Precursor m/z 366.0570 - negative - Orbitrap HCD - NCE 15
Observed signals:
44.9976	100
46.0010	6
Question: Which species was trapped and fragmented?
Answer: [M+Cl]-
Question: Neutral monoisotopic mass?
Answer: 331.0878
Question: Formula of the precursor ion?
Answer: C17H17ClNO4S-
Question: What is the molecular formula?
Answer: C17H17NO4S
Question: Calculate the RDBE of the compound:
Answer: 10
Question: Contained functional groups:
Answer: amide; alcohol; furan; thiophene
Question: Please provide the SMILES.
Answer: Cc1cc(C(=O)NCC(O)(c2ccsc2)c2ccco2)c(C)o1
